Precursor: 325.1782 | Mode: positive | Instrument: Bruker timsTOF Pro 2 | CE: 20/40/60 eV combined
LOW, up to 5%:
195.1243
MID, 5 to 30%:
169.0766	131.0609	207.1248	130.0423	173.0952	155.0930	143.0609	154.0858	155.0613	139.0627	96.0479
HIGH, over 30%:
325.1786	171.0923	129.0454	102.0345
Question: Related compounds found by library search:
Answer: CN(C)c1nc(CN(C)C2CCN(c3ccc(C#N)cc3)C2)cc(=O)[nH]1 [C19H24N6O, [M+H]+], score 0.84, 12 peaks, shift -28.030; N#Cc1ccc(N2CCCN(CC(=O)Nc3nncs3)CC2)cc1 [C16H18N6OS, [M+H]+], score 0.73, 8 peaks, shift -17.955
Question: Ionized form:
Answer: [M+H]+
Question: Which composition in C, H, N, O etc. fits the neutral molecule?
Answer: C17H20N6O
Question: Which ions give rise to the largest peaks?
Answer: 171.0923 C11H11N2+; 169.0766 C11H9N2+; 131.0609 C8H7N2+; 129.0454 C8H5N2+; 102.0345 C7H4N+
Question: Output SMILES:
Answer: CN(Cc1cc(=O)[nH]c(N)n1)C1CCN(c2ccc(C#N)cc2)C1
Question: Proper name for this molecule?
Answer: 4-(3-{[(2-amino-6-oxo-1,6-dihydropyrimidin-4-yl)methyl](methyl)amino}pyrrolidin-1-yl)benzonitrile
